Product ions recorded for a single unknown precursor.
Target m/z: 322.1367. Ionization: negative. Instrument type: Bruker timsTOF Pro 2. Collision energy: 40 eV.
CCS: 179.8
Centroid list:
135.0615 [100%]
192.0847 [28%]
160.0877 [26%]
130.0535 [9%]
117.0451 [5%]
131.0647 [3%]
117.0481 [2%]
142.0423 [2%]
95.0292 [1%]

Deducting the [M-H]- adduct from the precursor gives 322.1367 + 1.0073 = 323.1440 Da.
Elemental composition C19H18FN3O (+1.8 ppm, RDBE 12), picked from 35 formulas within 10 ppm.
Annotated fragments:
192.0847 C11H11FNO-, loss of C8H6N2
160.0877 C9H10N3-, loss of C10H7FO
135.0615 C9H8F-, loss of C10H9N3O
130.0535 C8H6N2-, loss of C11H11FNO
117.0451 C7H5N2-, loss of C12H12FNO
Parts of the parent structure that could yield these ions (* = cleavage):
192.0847 *N(C)C(=O)C1(c2ccc(F)cc2)CC1
160.0877 *N(C)Cc1nc2ccccc2[nH]1
135.0615 *C1(c2ccc(F)cc2)CC1
130.0535 *Cc1nc2ccccc2[nH]1
The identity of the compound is CN(Cc1nc2ccccc2[nH]1)C(=O)C1(c2ccc(F)cc2)CC1, formula C19H18FN3O.
